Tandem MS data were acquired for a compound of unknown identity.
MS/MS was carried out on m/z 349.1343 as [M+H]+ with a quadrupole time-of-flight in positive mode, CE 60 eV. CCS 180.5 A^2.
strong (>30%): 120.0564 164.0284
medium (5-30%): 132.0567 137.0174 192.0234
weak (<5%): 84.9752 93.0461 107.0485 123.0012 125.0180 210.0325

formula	C16H20N4O3S
smiles	CCOC(=O)C1CCCN(C(=O)c2csc(-c3cnn(C)c3)n2)C1
